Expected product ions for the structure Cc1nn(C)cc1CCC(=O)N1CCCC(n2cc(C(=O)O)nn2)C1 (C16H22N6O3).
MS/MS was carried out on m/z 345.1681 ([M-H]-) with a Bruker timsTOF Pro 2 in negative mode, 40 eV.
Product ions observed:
m/z,relative abundance,label
80.051,0.15,C5H6N-
95.060,0.06,C5H7N2-
107.059,0.03,
108.045,0.07,C6H6NO-
121.077,0.34,C7H9N2-
123.092,1.00,C7H11N2-
133.039,0.03,C7H5N2O-
134.048,0.06,
147.055,0.03,C8H7N2O-
149.071,0.27,C8H9N2O-
180.113,0.41,C9H14N3O-
190.097,0.03,C10H12N3O-
